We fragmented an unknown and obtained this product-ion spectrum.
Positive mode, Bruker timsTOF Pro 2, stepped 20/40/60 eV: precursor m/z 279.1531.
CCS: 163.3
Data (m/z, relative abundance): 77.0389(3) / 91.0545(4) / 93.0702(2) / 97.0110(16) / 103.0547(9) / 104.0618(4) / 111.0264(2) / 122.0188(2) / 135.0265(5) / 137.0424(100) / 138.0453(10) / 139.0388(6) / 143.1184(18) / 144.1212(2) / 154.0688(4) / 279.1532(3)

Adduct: [M+H]+
Neutral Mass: 278.1453
Precursor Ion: C15H23N2OS+
Fragments: 143.1184 C7H15N2O+, 137.0424 C8H9S+, 97.0110 C5H5S+
Formula: C15H22N2OS
Rdbe: 6
Groups: urea, thiophene
Smiles: C1(NC(=O)NC2(CC)CCC2)CCCc2sccc21
